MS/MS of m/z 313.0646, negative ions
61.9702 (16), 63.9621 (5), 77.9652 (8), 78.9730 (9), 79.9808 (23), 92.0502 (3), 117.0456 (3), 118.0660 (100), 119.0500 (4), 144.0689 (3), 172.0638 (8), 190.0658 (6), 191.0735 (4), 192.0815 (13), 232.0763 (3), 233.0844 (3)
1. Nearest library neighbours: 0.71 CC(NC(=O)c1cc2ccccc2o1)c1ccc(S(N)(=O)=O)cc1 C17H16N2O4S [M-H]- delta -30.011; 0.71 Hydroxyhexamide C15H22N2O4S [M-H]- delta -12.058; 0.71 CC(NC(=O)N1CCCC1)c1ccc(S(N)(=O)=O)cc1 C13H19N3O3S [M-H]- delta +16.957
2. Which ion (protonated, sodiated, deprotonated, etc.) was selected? [M-H]-
3. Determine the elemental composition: C16H14N2O3S
4. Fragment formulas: 192.0815 C14H10N-, 118.0660 C8H8N-, 79.9808 H2NO2S-, 78.9730 HNO2S-, 61.9702 NOS-
5. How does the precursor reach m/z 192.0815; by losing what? C2H3NO3S
6. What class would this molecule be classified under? Benzenoids > Benzene and substituted derivatives > Benzenesulfonamides
7. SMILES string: c1cc(-c2c(-c3ccccc3)noc2C)ccc1S(N)(=O)=O
8. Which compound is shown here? Valdecoxib
9. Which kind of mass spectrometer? Orbitrap ID-X
10. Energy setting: 60% (normalized)
